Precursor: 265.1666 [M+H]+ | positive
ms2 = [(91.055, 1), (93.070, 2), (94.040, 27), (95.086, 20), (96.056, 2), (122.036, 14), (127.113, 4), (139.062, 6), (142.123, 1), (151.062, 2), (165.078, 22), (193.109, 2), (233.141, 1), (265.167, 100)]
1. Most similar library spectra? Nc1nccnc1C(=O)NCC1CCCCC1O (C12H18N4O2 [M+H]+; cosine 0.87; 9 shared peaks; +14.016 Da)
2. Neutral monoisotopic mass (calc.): 264.1586
3. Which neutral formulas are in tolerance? C10H21FN4O3 (-1.7 ppm), C13H20N4O2 (+2.6 ppm), C8H21ClN8 (+5.9 ppm); 7 CHNOPSFCl formulas within 10 ppm
4. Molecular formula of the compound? C13H20N4O2
5. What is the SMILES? COC1(C)CC(NC(=O)c2nccnc2N)C1(C)C
6. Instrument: Bruker timsTOF Pro 2
7. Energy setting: 20/40/60 eV combined
8. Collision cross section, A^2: 172.2
